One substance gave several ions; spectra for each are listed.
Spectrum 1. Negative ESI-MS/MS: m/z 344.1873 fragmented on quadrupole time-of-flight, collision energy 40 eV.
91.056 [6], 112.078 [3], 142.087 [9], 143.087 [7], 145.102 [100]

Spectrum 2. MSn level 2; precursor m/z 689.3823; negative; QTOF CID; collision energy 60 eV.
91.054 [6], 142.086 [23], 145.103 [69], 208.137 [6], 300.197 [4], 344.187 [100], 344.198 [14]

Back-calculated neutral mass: 345.1946 from 344.1873 as [M-H]-; 345.1948 from 689.3823 as [2M-H]-.
FORMULA: C20H27NO4
FRAGMENTS: from the [M-H]- precursor, 145.102 C11H13-, 143.087 C11H11-, 142.087 C7H12NO2-, 91.056 C7H7-
SMILES: CC1(C(=O)N2CCC(Cc3ccccc3C(=O)O)CC2)CCCOC1
NAME: 2-{[1-(3-methyloxane-3-carbonyl)piperidin-4-yl]methyl}benzoic acid
